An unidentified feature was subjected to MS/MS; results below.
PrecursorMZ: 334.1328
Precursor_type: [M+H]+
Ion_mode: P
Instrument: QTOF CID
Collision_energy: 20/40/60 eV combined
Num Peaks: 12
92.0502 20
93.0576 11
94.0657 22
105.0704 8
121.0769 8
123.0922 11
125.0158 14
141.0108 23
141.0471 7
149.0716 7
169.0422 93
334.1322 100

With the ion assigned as [M+H]+, the free molecule has mass 334.1328 - 1.0073 = 333.1255.
Within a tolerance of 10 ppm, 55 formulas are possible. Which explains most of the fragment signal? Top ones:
C10H20ClN9S +1.3 ppm, 100%
C12H17F2N5O4 +2.0 ppm, 100%
C17H20ClN3O2 +3.4 ppm, 100%
C16H20N3O3P +3.9 ppm, 100%
C12H21Cl2N7 +5.9 ppm, 100%
The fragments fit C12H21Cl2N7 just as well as C17H20ClN3O2, but the true formula is C17H20ClN3O2 (+3.4 ppm, RDBE 9).
MS2 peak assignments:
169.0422 C9H10ClO+, loss of C8H11N3O
141.0108 C7H6ClO+, loss of C10H15N3O
125.0158 C7H6Cl+, loss of C10H15N3O2; chlorobenzyl
123.0922 C7H11N2+, loss of C10H10ClNO2
121.0769 C7H9N2+, loss of C10H12ClNO2
105.0704 C8H9+, loss of C9H12ClN3O2
94.0657 C6H8N+, loss of C11H13ClN2O2
93.0576 C6H7N+, loss of C11H14ClN2O2
92.0502 C6H6N+, loss of C11H15ClN2O2
Bond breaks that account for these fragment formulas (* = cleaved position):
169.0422 *Cc1ccc(Cl)cc1OCC
125.0158 *Cc1ccc(Cl)cc1*
123.0922 *N(C)Cc1cccnc1
121.0769 *N(C)Cc1cccnc1
The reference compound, O(CC)c1cc(Cl)ccc1CNC(=O)N(C)Cc1cccnc1, has the formula C17H20ClN3O2.
